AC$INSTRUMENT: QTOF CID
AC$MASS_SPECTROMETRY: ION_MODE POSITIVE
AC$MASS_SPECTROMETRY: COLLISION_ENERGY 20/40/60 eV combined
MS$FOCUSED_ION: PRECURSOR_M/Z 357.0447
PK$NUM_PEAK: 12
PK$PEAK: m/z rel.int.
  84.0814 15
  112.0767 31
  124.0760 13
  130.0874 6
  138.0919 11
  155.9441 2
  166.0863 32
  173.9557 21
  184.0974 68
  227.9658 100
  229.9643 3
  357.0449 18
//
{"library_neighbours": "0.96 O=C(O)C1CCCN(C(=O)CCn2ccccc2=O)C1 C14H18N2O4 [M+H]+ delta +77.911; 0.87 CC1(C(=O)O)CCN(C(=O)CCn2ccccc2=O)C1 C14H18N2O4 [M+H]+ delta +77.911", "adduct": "[M+H]+", "formula": "C14H17BrN2O4", "fragments": "227.9658 C8H7BrNO2+; 184.0974 C9H14NO3+; 173.9557 C5H5BrNO+; 166.0863 C9H12NO2+; 138.0919 C8H12NO+; 124.0760 C7H10NO+; 112.0767 C6H10NO+; 84.0814 C5H10N+", "smiles": "O=C(O)C1CCCN(C(=O)CCn2cc(Br)ccc2=O)C1"}
